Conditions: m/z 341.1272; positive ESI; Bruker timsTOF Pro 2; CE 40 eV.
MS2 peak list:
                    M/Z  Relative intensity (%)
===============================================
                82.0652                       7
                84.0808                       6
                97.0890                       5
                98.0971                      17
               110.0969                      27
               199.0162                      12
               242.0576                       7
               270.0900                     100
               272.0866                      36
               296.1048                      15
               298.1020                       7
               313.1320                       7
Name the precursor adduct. [M+H]+. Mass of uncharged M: 340.1190. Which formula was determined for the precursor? C16H22ClN2O4+. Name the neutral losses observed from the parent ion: CO (carbon monoxide) to 313.1320, CH3NO (formamide (or NH3 + CO)) to 296.1048. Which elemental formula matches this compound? C16H21ClN2O4. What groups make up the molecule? carboxylic acid; lactam; tertiary amine; benzene ring; piperazine; aryl chloride. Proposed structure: C(COc1ccc(C(=O)O)cc1Cl)N1CCNC(=O)C1C(C)C. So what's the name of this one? 3-chloro-4-{2-[3-oxo-2-(propan-2-yl)piperazin-1-yl]ethoxy}benzoic acid.
